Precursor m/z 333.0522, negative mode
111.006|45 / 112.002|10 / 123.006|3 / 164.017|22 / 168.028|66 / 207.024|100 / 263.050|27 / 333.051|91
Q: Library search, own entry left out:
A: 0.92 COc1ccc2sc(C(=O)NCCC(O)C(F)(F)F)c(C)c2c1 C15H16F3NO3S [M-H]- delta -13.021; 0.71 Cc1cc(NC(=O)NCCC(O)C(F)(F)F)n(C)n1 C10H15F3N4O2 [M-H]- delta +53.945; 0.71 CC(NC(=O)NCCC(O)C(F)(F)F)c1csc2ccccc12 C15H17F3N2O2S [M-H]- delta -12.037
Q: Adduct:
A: [M-H]-
Q: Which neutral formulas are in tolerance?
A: C13H13F3N2O3S (-1.3 ppm), C21H15ClS (+3.5 ppm), C11H10F4N6S (-8.7 ppm); 107 CHNOPSFCl formulas within 10 ppm
Q: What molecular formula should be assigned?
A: C13H13F3N2O3S
Q: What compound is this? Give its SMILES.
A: o1cccc1-c1nc(C(=O)NCCC(O)C(F)(F)F)c(C)s1
Q: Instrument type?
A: Bruker timsTOF Pro 2
Q: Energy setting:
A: 20 eV
Q: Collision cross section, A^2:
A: 182.4
